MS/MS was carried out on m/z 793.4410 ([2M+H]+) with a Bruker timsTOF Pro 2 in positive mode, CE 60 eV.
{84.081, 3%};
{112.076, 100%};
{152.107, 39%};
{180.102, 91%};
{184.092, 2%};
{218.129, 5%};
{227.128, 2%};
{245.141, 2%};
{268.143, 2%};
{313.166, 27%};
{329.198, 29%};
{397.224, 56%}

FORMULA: C22H28N4O3
FRAGMENTS: 397.224 C22H29N4O3+, 329.198 C18H25N4O2+, 180.102 C10H14NO2+, 152.107 C9H14NO+, 112.076 C6H10NO+
SMILES: c1cc(NC(=O)C2CCN(C(=O)C3CC3)CC2)ccc1-c1noc(C(C)(C)C)n1
